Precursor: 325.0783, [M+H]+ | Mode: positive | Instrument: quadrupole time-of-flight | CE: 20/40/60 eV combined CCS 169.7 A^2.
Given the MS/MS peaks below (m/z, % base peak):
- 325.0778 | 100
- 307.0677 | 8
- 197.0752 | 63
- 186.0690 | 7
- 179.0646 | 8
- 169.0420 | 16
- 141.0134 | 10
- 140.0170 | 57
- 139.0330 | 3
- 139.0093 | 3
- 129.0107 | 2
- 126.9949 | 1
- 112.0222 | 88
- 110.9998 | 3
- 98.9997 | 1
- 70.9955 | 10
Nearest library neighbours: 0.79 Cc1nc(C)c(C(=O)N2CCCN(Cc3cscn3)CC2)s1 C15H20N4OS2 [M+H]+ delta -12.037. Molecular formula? C15H17ClN2O2S. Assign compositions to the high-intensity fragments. 197.0752 C9H13N2OS+; 140.0170 C6H6NOS+; 112.0222 C5H6NS+. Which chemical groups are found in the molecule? amide, benzene ring, thiazole, aryl chloride. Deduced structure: Cc1nc(CC(=O)NCC(C)Oc2ccc(Cl)cc2)cs1.
